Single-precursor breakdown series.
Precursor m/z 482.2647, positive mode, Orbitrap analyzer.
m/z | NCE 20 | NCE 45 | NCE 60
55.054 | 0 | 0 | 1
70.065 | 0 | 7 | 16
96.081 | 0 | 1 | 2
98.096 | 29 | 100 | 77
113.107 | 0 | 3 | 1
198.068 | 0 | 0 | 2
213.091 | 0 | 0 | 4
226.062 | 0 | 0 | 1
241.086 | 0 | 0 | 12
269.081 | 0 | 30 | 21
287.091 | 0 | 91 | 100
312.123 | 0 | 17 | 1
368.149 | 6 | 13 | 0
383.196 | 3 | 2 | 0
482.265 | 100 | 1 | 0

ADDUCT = [M+H]+
FRAGMENTS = 368.149 C21H22NO5+, 312.123 C18H18NO4+, 269.081 C16H13O4+, 241.086 C15H13O3+, 98.096 C6H12N+, 70.065 C4H8N+
FORMULA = C27H35N3O5
SMILES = CCC(=O)N1CCOc2c(cc(-c3cc(OC)cc(OC)c3)cc2C(=O)NC2CCCN(C)C2)C1
